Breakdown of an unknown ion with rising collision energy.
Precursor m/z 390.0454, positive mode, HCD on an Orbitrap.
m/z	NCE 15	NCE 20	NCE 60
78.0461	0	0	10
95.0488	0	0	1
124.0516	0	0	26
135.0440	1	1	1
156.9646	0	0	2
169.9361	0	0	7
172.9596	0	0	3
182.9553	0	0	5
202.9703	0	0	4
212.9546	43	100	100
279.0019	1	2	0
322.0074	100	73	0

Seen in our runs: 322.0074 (C14H13BrNO3+) tops the low-energy scan, 212.9546 (C8H6BrO2+) tops the high-energy scan.
Precursor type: [M+H]+
Deduce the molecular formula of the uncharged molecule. C17H16BrN3O3
Proposed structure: c1cc(Br)c(C(=O)NCC(c2ccco2)n2cccn2)cc1OC
